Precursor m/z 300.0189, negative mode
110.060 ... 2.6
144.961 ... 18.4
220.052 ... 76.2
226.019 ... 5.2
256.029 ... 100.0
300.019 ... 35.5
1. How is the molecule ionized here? [M-H]-
2. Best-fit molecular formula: C13H13Cl2NO3
3. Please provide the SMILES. Clc1cc(C(=O)N2CCCCC2)c(C(=O)O)cc1Cl
4. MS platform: Orbitrap ID-X
5. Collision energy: NCE 20/30/60 merged
